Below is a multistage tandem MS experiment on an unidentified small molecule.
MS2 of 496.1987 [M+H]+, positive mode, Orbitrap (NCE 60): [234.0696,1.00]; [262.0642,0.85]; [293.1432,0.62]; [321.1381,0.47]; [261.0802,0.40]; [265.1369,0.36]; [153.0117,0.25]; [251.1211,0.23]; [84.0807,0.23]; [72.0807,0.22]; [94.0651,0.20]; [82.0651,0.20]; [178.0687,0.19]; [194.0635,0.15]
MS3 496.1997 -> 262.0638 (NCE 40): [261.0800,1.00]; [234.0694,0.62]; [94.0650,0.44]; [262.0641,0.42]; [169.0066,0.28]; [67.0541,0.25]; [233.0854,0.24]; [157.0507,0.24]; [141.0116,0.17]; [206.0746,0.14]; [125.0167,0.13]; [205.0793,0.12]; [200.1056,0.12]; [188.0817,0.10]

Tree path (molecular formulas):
C23H29F3N5O2S+ -(C11H17F3N2)-> C12H12N3O2S+
Formula: C23H28F3N5O2S
Smiles: CCCNC(=O)C1CCCN(c2ccc(SCC(=O)NCc3ccc(C(F)(F)F)cc3)nn2)C1
